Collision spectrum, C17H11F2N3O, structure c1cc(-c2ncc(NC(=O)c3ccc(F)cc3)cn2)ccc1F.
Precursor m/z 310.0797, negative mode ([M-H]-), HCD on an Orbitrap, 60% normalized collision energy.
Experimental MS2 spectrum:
mass  norm. int.  Annotation
214.041  999
95.030  562  C6H4F-
41.998  491  CNO-
189.046  245
162.035  175
280.068  160
310.079  150  C17H10F2N3O-
272.062  128  C17H7FN3-
